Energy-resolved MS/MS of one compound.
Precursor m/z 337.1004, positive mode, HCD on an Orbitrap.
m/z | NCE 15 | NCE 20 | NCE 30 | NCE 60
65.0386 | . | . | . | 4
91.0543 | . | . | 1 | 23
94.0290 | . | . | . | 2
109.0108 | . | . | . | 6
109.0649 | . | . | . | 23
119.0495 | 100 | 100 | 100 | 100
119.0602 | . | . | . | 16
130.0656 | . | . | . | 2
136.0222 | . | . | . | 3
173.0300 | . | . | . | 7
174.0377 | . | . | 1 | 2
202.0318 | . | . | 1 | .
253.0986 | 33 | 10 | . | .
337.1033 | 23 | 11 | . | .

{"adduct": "[M+H]+", "fragments": "119.0602 C7H7N2+, 119.0495 C8H7O+, 91.0543 C7H7+", "formula": "C19H16N2O2S", "smiles": "Cc1cccc(C(=O)N2N=C(c3ccco3)CC2c2cccs2)c1"}
